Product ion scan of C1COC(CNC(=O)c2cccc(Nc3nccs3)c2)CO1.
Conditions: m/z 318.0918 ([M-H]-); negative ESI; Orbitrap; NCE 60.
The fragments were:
Peak m/z: 260.1033 117.0453 172.0510 198.0666 128.0712 97.9939 116.0376 200.0823
Height: 100 26 18 13 5 4 3 3
label: - [C7H5N2-] - - [C6H10NO2-] [C3H2N2S-] [C7H4N2-] -
